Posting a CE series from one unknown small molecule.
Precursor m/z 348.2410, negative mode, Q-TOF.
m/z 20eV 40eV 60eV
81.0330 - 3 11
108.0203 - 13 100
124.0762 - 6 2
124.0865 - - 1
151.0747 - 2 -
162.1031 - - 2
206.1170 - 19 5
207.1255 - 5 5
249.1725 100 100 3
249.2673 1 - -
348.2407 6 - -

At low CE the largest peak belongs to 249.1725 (C13H21N4O-); by high CE, 108.0203 (C4H2N3O-) is largest.
Q: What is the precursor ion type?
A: [M-H]-
Q: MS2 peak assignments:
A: 249.1725 C13H21N4O-, 206.1170 C12H16NO2-, 108.0203 C4H2N3O-, 81.0330 C5H5O-
Q: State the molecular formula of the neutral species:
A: C18H31N5O2
Q: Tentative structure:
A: CC(C)CNC(=O)N1CCCC(CC(=O)Nc2cnn(C(C)C)c2)C1
Q: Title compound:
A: N-(2-methylpropyl)-3-({[1-(propan-2-yl)-1H-pyrazol-4-yl]carbamoyl}methyl)piperidine-1-carboxamide
